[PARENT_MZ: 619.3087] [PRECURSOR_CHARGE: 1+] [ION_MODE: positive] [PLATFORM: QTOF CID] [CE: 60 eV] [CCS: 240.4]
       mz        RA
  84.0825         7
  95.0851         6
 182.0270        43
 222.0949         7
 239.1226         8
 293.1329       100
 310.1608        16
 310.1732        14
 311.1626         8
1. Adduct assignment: [2M+H]+
2. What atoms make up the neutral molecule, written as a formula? C15H23N3O2S
3. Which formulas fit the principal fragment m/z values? 239.1226 C12H19N2OS+, 222.0949 C12H16NOS+, 182.0270 C8H8NO2S+, 95.0851 C7H11+, 84.0825 C5H10N+
4. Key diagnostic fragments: 84.0825 = tetrahydropyridinium (piperidine type)
5. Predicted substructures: amide, primary amine, piperidine, thiophene
6. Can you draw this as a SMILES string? CC(=O)NCc1ccc(C(=O)N2CCCC(C)C2CN)s1
